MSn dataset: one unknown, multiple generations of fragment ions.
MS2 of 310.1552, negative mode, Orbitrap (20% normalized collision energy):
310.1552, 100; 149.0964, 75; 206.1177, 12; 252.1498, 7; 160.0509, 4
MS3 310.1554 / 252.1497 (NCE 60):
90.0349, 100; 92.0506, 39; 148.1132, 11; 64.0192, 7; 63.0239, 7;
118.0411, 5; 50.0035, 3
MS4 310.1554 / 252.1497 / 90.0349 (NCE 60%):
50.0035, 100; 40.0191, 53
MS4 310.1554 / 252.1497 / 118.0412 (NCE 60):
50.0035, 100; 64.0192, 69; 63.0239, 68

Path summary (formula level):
C18H20N3O2-, minus C2H2O2 gives C16H18N3-, minus C10H14N2 gives C6H4N-
C18H20N3O2-, minus C2H2O2 gives C16H18N3-, minus C10H14 gives C6H4N3-
How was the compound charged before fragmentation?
[M-H]-
What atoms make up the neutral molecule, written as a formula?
C18H21N3O2
Propose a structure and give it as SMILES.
CC(C)(C)c1ccccc1OCC(=O)NN=Cc1ccncc1
